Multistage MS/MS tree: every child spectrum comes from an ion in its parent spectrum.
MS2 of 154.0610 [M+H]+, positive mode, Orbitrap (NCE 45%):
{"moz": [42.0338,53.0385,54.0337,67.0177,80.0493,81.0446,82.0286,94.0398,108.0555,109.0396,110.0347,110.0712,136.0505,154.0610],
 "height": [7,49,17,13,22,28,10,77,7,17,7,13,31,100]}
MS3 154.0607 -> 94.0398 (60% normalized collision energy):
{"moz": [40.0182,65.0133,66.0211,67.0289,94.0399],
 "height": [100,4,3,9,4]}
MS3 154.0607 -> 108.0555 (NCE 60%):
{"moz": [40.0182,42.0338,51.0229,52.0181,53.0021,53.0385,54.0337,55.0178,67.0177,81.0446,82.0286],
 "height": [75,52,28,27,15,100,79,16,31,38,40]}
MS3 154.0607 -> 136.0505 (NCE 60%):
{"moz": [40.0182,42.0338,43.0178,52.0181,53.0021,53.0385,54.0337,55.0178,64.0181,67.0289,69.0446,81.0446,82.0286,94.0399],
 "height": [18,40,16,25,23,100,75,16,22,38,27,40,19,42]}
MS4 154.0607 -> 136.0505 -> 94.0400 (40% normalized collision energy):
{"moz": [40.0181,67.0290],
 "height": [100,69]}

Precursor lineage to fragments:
C6H8N3O2+ -(C2H4O2)-> C4H4N3+
C6H8N3O2+ -(CH2O2)-> C5H6N3+
C6H8N3O2+ -(H2O)-> C6H6N3O+ -(C2H2O)-> C4H4N3+
Which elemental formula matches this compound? C6H7N3O2. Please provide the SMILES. O=C(O)c1cnn2c1NCC2.
